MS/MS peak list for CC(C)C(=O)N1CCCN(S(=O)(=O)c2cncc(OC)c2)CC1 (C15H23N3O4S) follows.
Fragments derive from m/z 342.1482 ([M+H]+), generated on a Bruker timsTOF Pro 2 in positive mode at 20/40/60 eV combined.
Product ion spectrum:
       MZ abundance       Ion
-----------------------------
 272.1069       100 C11H18N3O3S+
 342.1486        29 C15H24N3O4S+
  99.0920        13  C5H11N2+
  98.0842         7  C5H10N2+
 110.0604         3   C6H8NO+
 108.0448         3   C6H6NO+
 109.0523         2   C6H7NO+
